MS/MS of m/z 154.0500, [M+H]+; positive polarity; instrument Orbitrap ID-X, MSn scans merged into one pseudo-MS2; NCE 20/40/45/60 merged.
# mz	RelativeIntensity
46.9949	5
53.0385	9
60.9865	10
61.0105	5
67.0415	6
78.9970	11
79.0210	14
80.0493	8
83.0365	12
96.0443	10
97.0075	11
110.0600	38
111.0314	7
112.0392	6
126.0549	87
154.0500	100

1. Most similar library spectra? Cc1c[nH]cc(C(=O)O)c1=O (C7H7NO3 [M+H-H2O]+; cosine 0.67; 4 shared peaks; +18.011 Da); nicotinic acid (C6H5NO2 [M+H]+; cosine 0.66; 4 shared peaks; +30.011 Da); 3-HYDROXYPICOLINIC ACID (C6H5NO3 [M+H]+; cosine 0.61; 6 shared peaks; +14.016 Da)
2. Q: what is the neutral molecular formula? C7H7NO3
3. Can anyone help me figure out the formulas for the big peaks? 126.0549 C6H8NO2+, 110.0600 C6H8NO+, 96.0443 C5H6NO+
4. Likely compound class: Organoheterocyclic compounds > Pyridines and derivatives > Pyridinecarboxylic acids and derivatives
5. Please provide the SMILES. Cn1cc(C(=O)O)ccc1=O
